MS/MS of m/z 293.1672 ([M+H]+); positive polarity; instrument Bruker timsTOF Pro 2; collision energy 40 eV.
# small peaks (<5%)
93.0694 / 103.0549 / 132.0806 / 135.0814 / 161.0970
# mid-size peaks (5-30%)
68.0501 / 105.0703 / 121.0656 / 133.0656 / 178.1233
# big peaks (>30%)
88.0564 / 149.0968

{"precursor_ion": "C16H22FN2O2+", "formula": "C16H21FN2O2", "groups": "amide, secondary amine, benzene ring, pyrrolidine", "smiles": "C1(C(=O)N2CCc3ccc(OCC)cc3C2)CC(F)CN1", "name": "7-ethoxy-2-[(2R,4S)-4-fluoropyrrolidine-2-carbonyl]-1,2,3,4-tetrahydroisoquinoline"}
